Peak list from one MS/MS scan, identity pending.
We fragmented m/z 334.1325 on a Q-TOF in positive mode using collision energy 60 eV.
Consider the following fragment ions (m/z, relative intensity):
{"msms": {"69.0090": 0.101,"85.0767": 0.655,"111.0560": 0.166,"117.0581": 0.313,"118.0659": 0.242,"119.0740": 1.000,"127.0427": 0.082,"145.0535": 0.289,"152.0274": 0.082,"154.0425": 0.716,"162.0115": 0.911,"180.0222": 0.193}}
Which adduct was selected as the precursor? [M+H]+. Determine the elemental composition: C17H20ClN3O2. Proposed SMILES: CCCc1noc(CCCC(=O)N2CCc3ccc(Cl)cc32)n1.
